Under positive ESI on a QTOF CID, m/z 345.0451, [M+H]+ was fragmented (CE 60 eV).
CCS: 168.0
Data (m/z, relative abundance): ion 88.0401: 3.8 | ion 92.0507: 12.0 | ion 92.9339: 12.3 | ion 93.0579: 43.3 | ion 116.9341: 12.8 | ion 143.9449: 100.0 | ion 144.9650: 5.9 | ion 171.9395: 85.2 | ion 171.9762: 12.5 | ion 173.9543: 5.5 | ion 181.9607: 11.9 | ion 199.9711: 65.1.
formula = C13H17BrN2O4
smiles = CCn1cc(Br)cc1C(=O)N1CCOC(CC(=O)O)C1
